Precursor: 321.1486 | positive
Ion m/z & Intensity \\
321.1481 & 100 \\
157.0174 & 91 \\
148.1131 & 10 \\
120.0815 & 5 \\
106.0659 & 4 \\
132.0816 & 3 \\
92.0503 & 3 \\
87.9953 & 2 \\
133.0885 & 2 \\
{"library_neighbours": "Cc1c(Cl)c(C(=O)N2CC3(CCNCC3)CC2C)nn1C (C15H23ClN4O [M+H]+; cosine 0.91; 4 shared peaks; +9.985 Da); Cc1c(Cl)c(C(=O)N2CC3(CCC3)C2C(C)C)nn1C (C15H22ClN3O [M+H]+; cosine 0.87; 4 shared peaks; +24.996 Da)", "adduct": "[M+H]+", "candidate_formulas": "C12H22FN4O3P (-0.1 ppm), C14H20N6OS (-1.9 ppm), C16H21ClN4O (+2.9 ppm), C11H23F3N2O3S (+9.9 ppm); 44 CHNOPSFCl formulas within 10 ppm", "formula": "C16H21ClN4O", "fragments": "157.0174 C6H6ClN2O+; 148.1131 C10H14N+; 120.0815 C8H10N+", "groups": "amide; pyridine; pyrazole; aryl chloride", "smiles": "n1(C)nc(C(=O)NCC(c2cccnc2)C(C)C)c(Cl)c1C", "instrument": "Bruker timsTOF Pro 2", "collision_energy": "20/40/60 eV combined", "ccs": "176.8"}
